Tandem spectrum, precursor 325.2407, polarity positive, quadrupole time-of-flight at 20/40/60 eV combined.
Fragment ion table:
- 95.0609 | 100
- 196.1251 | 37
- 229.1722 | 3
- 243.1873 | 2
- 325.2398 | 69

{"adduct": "[M+H]+", "neutral_mass": "324.2325", "formula": "C17H29FN4O", "fragments": "196.1251 C10H15FN3+, 95.0609 C5H7N2+", "smiles": "COC1CCC(NCC2CC(F)CN2Cc2cnn(C)c2)CC1"}
